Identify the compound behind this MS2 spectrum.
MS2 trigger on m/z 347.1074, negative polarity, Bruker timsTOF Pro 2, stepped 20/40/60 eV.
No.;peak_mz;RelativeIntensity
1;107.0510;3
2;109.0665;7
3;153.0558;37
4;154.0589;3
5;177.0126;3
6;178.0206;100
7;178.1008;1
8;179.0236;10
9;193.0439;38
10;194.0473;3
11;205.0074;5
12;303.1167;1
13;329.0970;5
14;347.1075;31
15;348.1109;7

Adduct [M-H]- -> M = 347.1074 + 1.0073 = 348.1147 Da
Against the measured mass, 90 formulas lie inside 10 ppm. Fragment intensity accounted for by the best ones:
C17H20N2O4S +0.9 ppm, 97%
C16H18FN4O2P -1.3 ppm, 96%
C13H24F3O3PS +3.1 ppm, 97%
Fragment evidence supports C17H20N2O4S and C13H24F3O3PS equally; accepted formula C17H20N2O4S at +0.9 ppm with RDBE 9.
The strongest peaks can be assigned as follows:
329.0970 C17H17N2O3S-, loss of water (H2O)
193.0439 C9H9N2OS-, loss of C8H10O3
178.0206 C8H6N2OS-, loss of C9H13O3
153.0558 C8H9O3-, loss of C9H10N2OS
109.0665 C7H9O-, loss of C10H10N2O3S
What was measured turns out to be COc1cc2nc(C)sc2cc1NC(=O)CC1(C(=O)O)CCCC1, i.e. C17H20N2O4S.
